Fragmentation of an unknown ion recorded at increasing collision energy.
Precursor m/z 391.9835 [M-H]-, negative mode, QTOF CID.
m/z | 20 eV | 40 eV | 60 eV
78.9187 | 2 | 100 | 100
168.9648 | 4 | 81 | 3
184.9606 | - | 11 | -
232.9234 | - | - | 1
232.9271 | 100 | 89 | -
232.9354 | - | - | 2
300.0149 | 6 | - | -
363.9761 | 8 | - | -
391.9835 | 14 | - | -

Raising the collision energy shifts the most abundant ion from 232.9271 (C7H6BrO2S-) to 78.9187 (Br-).
Q: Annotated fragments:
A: 232.9271 C7H6BrO2S-; 168.9648 C7H6Br-; 78.9187 Br-
Q: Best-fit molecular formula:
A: C14H12BrN5O2S
Q: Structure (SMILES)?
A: Cc1cc(S(=O)(=O)Nc2ccccc2-n2cnnn2)ccc1Br
